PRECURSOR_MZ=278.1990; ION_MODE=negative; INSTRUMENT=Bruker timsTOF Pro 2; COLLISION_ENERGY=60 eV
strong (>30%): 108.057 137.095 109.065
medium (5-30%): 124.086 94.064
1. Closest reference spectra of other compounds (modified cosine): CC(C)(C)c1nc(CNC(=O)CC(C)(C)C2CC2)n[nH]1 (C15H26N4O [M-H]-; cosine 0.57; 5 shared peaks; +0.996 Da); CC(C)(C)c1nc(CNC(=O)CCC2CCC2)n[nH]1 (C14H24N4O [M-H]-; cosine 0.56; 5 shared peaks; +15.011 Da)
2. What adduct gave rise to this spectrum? [M-H]-
3. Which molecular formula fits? C14H25N5O
4. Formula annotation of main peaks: 109.065 C7H9O-, 108.057 C5H6N3-
5. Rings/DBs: 5
6. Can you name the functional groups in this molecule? urea, piperidine
7. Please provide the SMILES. CC1CCCN(C(=O)NCc2n[nH]c(C(C)(C)C)n2)C1
